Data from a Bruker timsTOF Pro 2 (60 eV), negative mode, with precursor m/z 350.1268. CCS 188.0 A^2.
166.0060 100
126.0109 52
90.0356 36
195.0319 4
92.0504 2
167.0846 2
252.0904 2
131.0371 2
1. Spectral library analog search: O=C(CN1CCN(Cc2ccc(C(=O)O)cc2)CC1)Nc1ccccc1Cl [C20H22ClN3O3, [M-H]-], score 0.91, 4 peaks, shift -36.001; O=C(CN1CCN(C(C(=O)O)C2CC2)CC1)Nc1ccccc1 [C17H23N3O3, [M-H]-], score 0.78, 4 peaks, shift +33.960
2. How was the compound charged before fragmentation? [M-H]-
3. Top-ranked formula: C17H22ClN3O3
4. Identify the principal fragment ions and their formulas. 166.0060 C8H5ClNO-, 126.0109 C6H5ClN-, 90.0356 C6H4N-
5. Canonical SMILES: O=C(CN1CCN(C(C(=O)O)C2CC2)CC1)Nc1ccccc1Cl
